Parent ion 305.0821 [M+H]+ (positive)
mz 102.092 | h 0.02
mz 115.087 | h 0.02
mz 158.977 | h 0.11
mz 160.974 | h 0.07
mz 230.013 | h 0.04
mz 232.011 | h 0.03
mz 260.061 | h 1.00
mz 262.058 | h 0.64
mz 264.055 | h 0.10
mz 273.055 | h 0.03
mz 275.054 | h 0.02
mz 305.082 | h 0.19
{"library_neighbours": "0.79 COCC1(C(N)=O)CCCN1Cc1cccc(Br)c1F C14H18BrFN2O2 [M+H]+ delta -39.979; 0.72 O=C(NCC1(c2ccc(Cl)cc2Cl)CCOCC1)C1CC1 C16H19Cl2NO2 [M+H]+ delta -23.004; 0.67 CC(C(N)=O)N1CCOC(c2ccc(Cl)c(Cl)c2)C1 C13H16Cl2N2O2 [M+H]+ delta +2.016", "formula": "C13H18Cl2N2O2", "smiles": "COCCN(Cc1cc(Cl)ccc1Cl)C(C)C(N)=O", "instrument": "Bruker timsTOF Pro 2", "collision_energy": "20 eV", "ccs": "163.1"}
